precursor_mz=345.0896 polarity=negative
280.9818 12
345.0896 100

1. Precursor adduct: [M+Cl]-
2. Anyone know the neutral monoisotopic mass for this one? 310.1212
3. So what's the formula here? C12H18N6O2S
4. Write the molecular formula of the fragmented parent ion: C12H18ClN6O2S-
5. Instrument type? Orbitrap ID-X
6. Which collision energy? NCE 15/20/60 merged
